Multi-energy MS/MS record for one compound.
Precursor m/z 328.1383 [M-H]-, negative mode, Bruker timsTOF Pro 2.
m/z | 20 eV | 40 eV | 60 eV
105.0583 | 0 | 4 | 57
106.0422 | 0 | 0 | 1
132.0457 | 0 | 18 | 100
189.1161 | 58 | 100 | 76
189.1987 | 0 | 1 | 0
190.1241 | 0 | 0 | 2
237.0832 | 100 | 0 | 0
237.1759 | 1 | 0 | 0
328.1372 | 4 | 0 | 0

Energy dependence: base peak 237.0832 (C12H15NO2S-) at low CE -> 132.0457 (C8H6NO-) at high CE.
1. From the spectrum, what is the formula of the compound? C19H23NO2S
2. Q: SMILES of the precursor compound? CCC(C)C(=O)Nc1cccc(CS(=O)Cc2ccccc2)c1
